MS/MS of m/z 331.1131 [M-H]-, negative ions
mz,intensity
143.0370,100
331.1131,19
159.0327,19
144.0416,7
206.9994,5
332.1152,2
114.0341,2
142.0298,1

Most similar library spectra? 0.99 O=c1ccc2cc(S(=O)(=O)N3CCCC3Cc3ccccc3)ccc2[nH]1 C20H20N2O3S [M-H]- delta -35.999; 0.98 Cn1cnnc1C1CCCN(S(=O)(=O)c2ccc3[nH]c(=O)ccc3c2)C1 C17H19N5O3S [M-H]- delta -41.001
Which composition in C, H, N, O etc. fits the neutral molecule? C17H20N2O3S
Best-matching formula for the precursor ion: C17H19N2O3S-
2D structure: O=c1ccc2cc(S(=O)(=O)N3CCC(C4CC4)CC3)ccc2[nH]1
Instrument: Bruker timsTOF Pro 2
Energy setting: 40 eV
CCS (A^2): 183.5
